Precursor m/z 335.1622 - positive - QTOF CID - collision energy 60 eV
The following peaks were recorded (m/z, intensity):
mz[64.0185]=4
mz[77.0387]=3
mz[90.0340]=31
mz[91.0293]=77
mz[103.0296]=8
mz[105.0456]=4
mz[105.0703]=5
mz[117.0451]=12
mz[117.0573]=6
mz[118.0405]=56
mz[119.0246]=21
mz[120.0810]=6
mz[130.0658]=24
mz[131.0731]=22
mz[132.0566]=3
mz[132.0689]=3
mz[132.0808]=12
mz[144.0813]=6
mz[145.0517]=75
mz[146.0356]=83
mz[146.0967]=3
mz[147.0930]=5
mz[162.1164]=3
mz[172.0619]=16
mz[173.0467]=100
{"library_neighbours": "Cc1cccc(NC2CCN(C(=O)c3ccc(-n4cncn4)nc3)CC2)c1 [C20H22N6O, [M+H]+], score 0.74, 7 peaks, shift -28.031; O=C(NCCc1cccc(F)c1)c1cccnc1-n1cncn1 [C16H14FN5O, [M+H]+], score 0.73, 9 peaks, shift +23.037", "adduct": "[M+H]+", "formula": "C18H18N6O", "fragments": "173.0467 C8H5N4O+, 145.0517 C7H5N4+, 91.0293 C5H3N2+", "smiles": "n1(-c2ncccc2C(=O)N2CCN(C)c3ccccc3C2)cncn1"}
